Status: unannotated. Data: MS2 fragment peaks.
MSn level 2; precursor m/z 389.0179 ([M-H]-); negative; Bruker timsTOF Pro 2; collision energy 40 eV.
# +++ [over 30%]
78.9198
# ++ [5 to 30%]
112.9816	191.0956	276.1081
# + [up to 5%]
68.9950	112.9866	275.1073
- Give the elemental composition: C14H19BrN2O4S
- Can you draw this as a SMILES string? CN(C)C1CCCN(S(=O)(=O)c2cc(Br)cc(C(=O)O)c2)C1
